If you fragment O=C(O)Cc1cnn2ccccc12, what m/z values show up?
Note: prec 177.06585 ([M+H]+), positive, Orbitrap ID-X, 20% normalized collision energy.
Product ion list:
177.06602 100 C9H9N2O2+
131.06041 46 C8H7N2+
133.07611 14 C8H9N2+
159.05539 3 C9H7N2O+
